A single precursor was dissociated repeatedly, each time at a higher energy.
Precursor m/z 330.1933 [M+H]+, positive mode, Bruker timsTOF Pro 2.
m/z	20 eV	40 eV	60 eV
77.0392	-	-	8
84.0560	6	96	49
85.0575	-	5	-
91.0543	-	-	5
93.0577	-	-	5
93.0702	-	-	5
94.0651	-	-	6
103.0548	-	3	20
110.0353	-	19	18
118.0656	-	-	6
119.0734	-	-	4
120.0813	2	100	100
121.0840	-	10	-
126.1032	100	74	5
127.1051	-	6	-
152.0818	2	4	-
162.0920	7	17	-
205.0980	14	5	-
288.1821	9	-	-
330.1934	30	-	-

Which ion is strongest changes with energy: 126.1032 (C6H12N3+) at the low end, 120.0813 (C8H10N+) at the high end.
Annotate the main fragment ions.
205.0980 C11H13N2O2+; 162.0920 C10H12NO+; 126.1032 C6H12N3+; 120.0813 C8H10N+; 110.0353 C4H4N3O+; 103.0548 C8H7+; 84.0560 C3H6N3+
Best-fit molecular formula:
C17H23N5O2
Suggested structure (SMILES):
CC(=O)Nc1ccc(CCNC(=O)Nc2cnn(C(C)C)c2)cc1
